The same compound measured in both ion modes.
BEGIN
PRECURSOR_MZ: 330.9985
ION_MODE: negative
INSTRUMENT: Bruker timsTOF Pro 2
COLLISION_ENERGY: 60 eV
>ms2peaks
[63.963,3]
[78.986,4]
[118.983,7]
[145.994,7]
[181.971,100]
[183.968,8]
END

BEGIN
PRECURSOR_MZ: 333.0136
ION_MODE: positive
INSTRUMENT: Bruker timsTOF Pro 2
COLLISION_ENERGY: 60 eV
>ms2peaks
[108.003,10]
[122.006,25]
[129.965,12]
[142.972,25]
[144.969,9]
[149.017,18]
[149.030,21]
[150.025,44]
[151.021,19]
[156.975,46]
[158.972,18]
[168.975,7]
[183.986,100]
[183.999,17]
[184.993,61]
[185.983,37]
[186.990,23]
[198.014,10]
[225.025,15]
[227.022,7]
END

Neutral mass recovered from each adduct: 332.0058 from 330.9985 as [M-H]-, 332.0063 from 333.0136 as [M+H]+.
Question: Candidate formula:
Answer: C12H13ClN2O3S2
Question: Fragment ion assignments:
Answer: from the [M+H]+ precursor, 225.025 C10H10ClN2S+, 184.993 C7H6ClN2S+, 150.025 C7H6N2S+, 149.017 C7H5N2S+
Question: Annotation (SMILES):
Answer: CC(C)(C(=O)Nc1nc2ccc(Cl)cc2s1)S(C)(=O)=O
